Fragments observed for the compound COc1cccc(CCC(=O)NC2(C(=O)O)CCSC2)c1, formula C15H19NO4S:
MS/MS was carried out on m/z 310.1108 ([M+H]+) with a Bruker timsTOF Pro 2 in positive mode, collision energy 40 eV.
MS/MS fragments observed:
135.081 | 100 [C9H11O+]
121.065 | 68 [C8H9O+]
105.071 | 30 [C8H9+]
163.076 | 25 [C10H11O2+]
131.017 | 24 [C5H7O2S+]
102.038 | 14 [C4H8NS+]
148.045 | 11 [C5H10NO2S+]
87.027 | 9 [C4H7S+]
85.011 | 9 [C4H5S+]
103.055 | 6 [C8H7+]
120.058 | 5 [C8H8O+]
79.054 | 5 [C6H7+]
91.055 | 5 [C7H7+]
77.039 | 5 [C6H5+]
Collision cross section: 163.2
